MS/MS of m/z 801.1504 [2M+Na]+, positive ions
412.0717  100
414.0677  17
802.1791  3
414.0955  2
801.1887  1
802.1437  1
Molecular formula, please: C18H17Cl2N5O. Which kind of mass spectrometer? Bruker timsTOF Pro 2. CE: 20 eV. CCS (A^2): 286.6.
